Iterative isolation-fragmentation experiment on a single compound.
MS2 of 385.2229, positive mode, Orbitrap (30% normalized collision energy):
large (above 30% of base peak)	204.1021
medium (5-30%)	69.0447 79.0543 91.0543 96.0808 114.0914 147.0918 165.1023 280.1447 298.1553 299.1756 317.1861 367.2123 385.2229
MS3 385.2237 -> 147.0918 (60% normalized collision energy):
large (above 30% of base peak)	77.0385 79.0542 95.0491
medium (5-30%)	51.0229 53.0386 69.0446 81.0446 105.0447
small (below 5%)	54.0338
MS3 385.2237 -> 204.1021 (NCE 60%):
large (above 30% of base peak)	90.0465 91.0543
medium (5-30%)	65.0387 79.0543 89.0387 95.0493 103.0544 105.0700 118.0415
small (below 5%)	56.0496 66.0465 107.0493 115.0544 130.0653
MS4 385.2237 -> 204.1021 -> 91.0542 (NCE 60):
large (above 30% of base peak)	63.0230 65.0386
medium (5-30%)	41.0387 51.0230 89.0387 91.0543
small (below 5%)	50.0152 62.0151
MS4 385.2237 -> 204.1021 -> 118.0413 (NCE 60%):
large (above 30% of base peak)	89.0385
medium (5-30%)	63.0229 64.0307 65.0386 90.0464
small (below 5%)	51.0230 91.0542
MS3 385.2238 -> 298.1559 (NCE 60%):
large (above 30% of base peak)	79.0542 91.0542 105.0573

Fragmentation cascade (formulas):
C21H29N4O3+ -(C12H18N2O3)-> C9H11N2+
C21H29N4O3+ -(C9H15N3O)-> C12H14NO2+ -(C5H7NO2)-> C7H7+
C21H29N4O3+ -(C9H15N3O)-> C12H14NO2+ -(C4H8NO)-> C8H6O+
C21H29N4O3+ -(C4H9NO)-> C17H20N3O2+
1. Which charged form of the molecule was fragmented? [M+H]+
2. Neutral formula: C21H28N4O3
3. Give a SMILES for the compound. O=C(c1ccc(CNC2CC(Cn3cccn3)CC2O)cc1)N1CCOCC1
